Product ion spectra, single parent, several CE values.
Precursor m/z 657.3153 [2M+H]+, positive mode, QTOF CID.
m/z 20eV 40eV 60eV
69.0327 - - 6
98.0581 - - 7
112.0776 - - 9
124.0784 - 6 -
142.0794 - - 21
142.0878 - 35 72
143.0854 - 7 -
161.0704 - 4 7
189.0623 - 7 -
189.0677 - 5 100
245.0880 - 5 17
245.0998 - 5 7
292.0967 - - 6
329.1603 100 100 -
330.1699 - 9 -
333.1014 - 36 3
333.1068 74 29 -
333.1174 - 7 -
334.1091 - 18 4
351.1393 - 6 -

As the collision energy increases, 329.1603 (C17H21N4O3+) gives way to 189.0677 (C10H9N2O2+) as the dominant ion.
- Formula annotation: C17H20N4O3
- Structure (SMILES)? O=c1[nH]c2ccc(C(=O)N3CC(N4CCCC4=O)C3)cc2n1CC
